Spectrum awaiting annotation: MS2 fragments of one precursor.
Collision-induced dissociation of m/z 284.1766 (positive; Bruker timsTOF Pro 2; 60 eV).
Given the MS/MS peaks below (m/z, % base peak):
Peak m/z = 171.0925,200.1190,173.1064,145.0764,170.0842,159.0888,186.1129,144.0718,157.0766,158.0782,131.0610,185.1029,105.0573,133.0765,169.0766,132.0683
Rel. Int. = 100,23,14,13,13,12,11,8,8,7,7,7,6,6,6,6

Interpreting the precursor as [M+H]+ gives M = 284.1766 - 1.0073, i.e. 283.1693 Da.
10 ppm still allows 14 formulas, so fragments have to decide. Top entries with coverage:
C17H21N3O +3.0 ppm, 76%
C7H22FN9S -3.4 ppm, 19%
C7H19F2N9O +4.5 ppm, 71%
C9H25N5O3S +5.3 ppm, 23%
C10H18FN9 +8.5 ppm, 73%
Highest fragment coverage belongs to C17H21N3O, which deviates by +3.0 ppm and has RDBE 9.
What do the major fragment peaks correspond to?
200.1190 C12H14N3+, loss of C5H8O
173.1064 C11H13N2+, loss of C6H9NO
171.0925 C11H11N2+, loss of C6H11NO
170.0842 C11H10N2+, loss of C6H12NO
145.0764 C9H9N2+, loss of C8H13NO
Explained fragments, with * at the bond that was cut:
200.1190 *NCc1ccc2c(c1)nc(C1CC1)n2C
173.1064 *c1ccc2c(c1)nc(C1CC1)n2C
171.0925 *c1ccc2c(c1)nc(C1CC1)n2C
170.0842 *c1ccc2c(c1)nc(C1CC1)n2C
Taken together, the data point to 2-cyclopropyl-N-[(2-cyclopropyl-1-methyl-1H-1,3-benzodiazol-5-yl)methyl]acetamide (C17H21N3O; Cn1c(C2CC2)nc2cc(CNC(=O)CC3CC3)ccc21).
